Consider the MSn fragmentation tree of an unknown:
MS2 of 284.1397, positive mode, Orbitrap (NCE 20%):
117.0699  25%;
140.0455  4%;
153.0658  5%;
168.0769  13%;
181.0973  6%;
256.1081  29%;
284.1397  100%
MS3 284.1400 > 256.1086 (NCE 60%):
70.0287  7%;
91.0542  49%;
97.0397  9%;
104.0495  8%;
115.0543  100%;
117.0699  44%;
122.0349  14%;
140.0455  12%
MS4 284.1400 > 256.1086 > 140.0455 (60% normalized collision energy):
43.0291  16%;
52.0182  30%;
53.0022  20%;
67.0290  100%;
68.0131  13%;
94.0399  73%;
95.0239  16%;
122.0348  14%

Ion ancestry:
C16H18N3O2+ -(C2H4)-> C14H14N3O2+ -(C9H8)-> C5H6N3O2+
{"adduct": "[M+H]+", "formula": "C16H17N3O2", "smiles": "CCOC(=O)c1cnc(NC2(c3ccccc3)CC2)nc1"}
